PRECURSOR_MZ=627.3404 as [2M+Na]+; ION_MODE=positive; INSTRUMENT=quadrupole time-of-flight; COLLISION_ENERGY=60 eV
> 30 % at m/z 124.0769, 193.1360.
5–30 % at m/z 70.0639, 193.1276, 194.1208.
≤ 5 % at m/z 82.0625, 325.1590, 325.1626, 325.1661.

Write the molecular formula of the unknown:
C16H22N4O2
What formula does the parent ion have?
C32H44N8NaO4+
Structural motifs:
tertiary amine; pyrrolidine
Can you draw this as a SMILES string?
CC(C)c1cnc(CN2CCCC2c2noc(C3CC3)n2)o1
